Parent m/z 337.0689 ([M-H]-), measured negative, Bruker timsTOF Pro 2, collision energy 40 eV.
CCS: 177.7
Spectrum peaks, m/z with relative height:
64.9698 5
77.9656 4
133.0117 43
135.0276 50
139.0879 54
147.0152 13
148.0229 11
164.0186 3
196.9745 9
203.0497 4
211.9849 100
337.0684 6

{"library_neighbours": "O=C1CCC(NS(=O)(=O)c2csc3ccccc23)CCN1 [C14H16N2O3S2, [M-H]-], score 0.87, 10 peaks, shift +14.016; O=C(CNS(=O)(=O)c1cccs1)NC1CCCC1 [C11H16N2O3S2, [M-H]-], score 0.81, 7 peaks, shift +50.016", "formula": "C15H18N2O3S2", "smiles": "CN1CCC(CNS(=O)(=O)c2csc3ccccc23)CC1=O", "name": "N-[(1-methyl-2-oxopiperidin-4-yl)methyl]-1-benzothiophene-3-sulfonamide"}
